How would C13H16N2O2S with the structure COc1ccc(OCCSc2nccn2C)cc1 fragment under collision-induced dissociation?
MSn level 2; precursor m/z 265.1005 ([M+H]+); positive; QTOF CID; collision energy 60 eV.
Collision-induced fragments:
+++ over 30% at m/z 114.0249 [C4H6N2S+]; 113.0171 [C4H5N2S+]; 77.0386 [C6H5+]; 71.9903; 91.0542 [C7H7+]; 86.0059; 95.0494 [C6H7O+]; 92.0258 [C6H4O+].
